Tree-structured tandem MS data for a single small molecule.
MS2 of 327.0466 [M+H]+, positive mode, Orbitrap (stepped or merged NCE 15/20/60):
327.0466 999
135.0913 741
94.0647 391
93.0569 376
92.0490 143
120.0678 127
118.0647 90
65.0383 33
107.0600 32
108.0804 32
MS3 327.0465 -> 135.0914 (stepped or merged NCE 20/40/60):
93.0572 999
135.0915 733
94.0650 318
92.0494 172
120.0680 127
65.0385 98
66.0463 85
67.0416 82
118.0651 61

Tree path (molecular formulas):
C13H15N2O4S2+ -(C5H4O4S2)-> C8H11N2+
1. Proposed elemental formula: C13H14N2O4S2
2. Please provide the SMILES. CC(C(=O)O)N(Cc1cccnc1)S(=O)(=O)c1ccsc1
